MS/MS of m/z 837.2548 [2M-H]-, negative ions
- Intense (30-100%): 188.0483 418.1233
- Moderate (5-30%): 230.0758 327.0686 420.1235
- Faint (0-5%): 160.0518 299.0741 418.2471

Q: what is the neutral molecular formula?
C23H21N3O3S
SMILES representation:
Cc1c(O)ccc2c(CSc3nnc(C4CC4)n3Cc3ccccc3)cc(=O)oc12
Instrument:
Bruker timsTOF Pro 2
Which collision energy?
60 eV
CCS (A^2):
270.9
